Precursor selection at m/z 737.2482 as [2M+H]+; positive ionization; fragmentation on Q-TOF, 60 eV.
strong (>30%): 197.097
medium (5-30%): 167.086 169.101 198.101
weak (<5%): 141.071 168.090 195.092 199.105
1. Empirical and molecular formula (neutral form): C20H20N2O3S
2. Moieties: methoxy, aniline nitrogen, sulfonamide, benzene ring
3. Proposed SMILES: COc1ccc(-c2ccccc2)cc1CNc1ccc(S(N)(=O)=O)cc1
